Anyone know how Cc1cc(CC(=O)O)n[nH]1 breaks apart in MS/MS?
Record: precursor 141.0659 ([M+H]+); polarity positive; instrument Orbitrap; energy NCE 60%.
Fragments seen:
113.071 ... 25 [C5H9N2O+]
95.060 ... 100 [C5H7N2+]
78.034 ... 4 [C5H4N+]
68.049 ... 5
65.038 ... 9
55.029 ... 6
54.034 ... 5
53.038 ... 2
42.034 ... 16
41.039 ... 8
